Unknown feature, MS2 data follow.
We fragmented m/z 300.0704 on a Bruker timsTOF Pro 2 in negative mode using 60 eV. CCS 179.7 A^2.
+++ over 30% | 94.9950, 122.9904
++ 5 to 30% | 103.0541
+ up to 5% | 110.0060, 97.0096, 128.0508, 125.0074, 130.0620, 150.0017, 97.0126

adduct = [M-H]-
formula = C16H15NO3S
groups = carboxylic acid; amide; benzene ring; thiophene
smiles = O=C(O)c1cccc2c1CN(C(=O)Cc1ccsc1)CC2
